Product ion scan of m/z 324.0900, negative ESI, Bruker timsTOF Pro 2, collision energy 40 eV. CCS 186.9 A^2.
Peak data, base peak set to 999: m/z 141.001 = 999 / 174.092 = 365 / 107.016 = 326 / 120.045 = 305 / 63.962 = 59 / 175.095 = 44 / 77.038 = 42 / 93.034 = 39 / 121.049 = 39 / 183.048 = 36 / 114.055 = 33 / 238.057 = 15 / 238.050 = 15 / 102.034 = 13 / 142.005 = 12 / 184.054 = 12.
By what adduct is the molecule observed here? [M-H]-. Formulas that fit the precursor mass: C10H20ClN5O3S (-0.8 ppm), C15H19NO5S (-3.4 ppm), C16H17F2NO2S (+7.6 ppm); 54 CHNOPSFCl formulas within 10 ppm. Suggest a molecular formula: C15H19NO5S. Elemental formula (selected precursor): C15H18NO5S-. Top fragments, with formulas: 174.092 C11H12NO-; 141.001 C6H5O2S-; 107.016 C3H7O2S-. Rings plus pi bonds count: 7. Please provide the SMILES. CC(C)S(=O)(=O)c1ccccc1C(=O)N1CCC(C(=O)O)C1. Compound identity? 1-[2-(propane-2-sulfonyl)benzoyl]pyrrolidine-3-carboxylic acid.
